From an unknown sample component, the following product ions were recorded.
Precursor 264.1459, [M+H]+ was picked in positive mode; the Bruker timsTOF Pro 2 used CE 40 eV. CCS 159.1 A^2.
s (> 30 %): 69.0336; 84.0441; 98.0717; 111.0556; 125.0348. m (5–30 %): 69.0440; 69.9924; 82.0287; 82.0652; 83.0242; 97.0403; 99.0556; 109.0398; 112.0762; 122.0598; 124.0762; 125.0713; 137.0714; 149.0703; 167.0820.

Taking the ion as [M+H]+, the neutral mass is 264.1459 - 1.0073 = 263.1386 Da.
10 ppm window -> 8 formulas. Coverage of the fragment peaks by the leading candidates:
C12H17N5O2 +1.5 ppm, 100%
C9H18FN5O3 -2.8 ppm, 69%
C7H18ClN9 +4.8 ppm, 91%
Anyone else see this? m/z 97.0403 fits C4H5N2O+ from C12H17N5O2 but nothing from C7H18ClN9.
C12H17N5O2 is favoured by the fragmentation data (+1.5 ppm; RDBE 7).
Fragment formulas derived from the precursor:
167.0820 C8H11N2O2+, loss of C4H7N3
149.0703 C8H9N2O+, loss of C4H9N3O
137.0714 C7H9N2O+, loss of C5H9N3O
125.0348 C5H5N2O2+, loss of C7H13N3
111.0556 C5H7N2O+, loss of C7H11N3O
99.0556 C4H7N2O+, loss of C8H11N3O
98.0717 C4H8N3+, loss of C8H10N2O2
84.0441 C4H6NO+, loss of C8H12N4O
69.0336 C4H5O+, loss of C8H13N5O
Structure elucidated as n1(CC(C)C(=O)Nc2cc(C)on2)nc(C)nc1C; its formula is C12H17N5O2.
